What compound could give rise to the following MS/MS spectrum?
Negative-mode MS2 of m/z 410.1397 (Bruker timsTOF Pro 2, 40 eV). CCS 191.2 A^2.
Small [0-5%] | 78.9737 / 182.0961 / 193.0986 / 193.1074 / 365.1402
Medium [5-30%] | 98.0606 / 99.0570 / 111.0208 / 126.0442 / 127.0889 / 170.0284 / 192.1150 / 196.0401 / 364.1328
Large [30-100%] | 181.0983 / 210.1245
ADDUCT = [M+HCOO]-
FORMULA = C17H23N3O4S
SMILES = NC(=O)C1(NC(=O)C2CCCN(S(=O)(=O)Cc3ccccc3)C2)CC1
NAME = N-(1-carbamoylcyclopropyl)-1-phenylmethanesulfonylpiperidine-3-carboxamide
